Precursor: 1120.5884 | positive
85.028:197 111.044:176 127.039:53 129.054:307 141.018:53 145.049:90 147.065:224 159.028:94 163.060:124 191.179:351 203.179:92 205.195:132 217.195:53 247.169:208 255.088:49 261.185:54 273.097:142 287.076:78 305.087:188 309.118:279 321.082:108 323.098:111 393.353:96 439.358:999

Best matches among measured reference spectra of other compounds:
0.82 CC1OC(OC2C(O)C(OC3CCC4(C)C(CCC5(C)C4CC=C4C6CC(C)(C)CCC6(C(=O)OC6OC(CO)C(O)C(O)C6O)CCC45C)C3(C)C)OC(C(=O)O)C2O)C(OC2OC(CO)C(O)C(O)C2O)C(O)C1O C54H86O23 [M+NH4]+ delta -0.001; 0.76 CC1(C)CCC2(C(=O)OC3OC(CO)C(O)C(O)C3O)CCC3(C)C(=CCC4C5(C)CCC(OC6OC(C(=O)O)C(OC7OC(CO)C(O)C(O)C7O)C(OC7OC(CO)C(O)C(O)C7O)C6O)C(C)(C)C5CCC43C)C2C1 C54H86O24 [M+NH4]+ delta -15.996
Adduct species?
[M+NH4]+
Identify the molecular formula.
C54H86O23
Peak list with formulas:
147.065 C6H11O4+; 129.054 C6H9O3+; 85.028 C4H5O2+
Compound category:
Prenol lipids / Terpene glycosides
Connectivity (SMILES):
CC1OC(OC2C(C(=O)O)OC(OC3CCC4(C)C(CCC5(C)C4CC=C4C6CC(C)(C)CCC6(C(=O)OC6OC(CO)C(O)C(O)C6O)CCC45C)C3(C)C)C(OC3OC(CO)C(O)C(O)C3O)C2O)C(O)C(O)C1O
Documented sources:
Schefflera arboricola
Which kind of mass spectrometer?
Orbitrap ID-X
Energy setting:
NCE 20
